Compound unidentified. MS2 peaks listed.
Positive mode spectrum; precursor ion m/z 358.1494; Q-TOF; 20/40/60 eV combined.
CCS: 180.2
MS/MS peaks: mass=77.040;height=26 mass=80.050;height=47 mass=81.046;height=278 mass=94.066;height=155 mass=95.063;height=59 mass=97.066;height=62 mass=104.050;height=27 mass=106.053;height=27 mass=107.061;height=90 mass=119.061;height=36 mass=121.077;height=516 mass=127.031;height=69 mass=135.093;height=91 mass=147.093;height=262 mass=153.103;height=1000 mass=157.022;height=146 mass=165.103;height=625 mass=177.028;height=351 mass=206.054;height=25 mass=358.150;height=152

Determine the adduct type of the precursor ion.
[M+H]+
Neutral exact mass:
357.1413
Formula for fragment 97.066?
C6H9O+
Elemental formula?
C15H18F3N5O2
Which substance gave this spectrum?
N-{[(2R,3S)-2-(1H-pyrazol-4-yl)oxan-3-yl]methyl}-1-(2,2,2-trifluoroethyl)-1H-pyrazole-5-carboxamide
Top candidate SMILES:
O=C(NCC1CCCOC1c1cn[nH]c1)c1ccnn1CC(F)(F)F
